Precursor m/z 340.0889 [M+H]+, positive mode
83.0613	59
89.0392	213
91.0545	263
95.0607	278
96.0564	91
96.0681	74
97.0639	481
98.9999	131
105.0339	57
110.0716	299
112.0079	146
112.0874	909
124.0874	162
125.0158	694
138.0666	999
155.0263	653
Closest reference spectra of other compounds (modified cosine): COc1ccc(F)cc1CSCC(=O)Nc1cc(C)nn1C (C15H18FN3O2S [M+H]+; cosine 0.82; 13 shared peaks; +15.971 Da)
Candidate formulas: C15H18ClN3O2S (+2.4 ppm), C9H19F2NO8S (+5.0 ppm), C16H19ClNO3P (+7.4 ppm); 91 CHNOPSFCl formulas within 10 ppm
Which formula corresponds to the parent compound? C15H18ClN3O2S
Top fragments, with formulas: 138.0666 C6H8N3O+, 125.0158 C7H6Cl+, 112.0874 C5H10N3+
Substructure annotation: amide; methoxy; thioether; benzene ring; pyrazole; aryl chloride
SMILES: COc1ccc(Cl)c(CSCC(=O)Nc2cc(C)nn2C)c1
What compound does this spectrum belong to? 2-{[(2-chloro-5-methoxyphenyl)methyl]sulfanyl}-N-(1,3-dimethyl-1H-pyrazol-5-yl)acetamide
MS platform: Bruker timsTOF Pro 2
Energy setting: 60 eV
CCS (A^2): 169.9
